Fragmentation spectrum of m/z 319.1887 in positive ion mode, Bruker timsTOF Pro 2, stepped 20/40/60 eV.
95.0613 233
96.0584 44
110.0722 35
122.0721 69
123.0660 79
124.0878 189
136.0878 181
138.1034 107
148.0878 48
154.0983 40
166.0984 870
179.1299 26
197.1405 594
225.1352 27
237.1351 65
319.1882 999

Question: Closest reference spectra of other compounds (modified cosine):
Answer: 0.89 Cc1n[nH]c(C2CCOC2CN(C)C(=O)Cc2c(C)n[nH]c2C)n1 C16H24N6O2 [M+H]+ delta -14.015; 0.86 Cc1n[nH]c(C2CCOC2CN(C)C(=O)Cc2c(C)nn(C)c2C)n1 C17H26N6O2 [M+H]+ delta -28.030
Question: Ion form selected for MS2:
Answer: [M+H]+
Question: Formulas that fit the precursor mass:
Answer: C14H26F4O3 (-1.2 ppm), C15H22N6O2 (+3.1 ppm), C12H26ClF3N4 (+5.1 ppm), C12H23F5N4 (-9.0 ppm); 24 CHNOPSFCl formulas within 10 ppm
Question: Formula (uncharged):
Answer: C15H22N6O2
Question: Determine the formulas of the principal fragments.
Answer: 197.1405 C9H17N4O+, 166.0984 C8H12N3O+, 136.0878 C7H10N3+, 124.0878 C6H10N3+, 95.0613 C5H7N2+
Question: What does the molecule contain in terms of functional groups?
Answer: amide; pyrazole
Question: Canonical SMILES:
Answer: Cc1n[nH]c(C2CCOC2CN(C)C(=O)Cn2nccc2C)n1
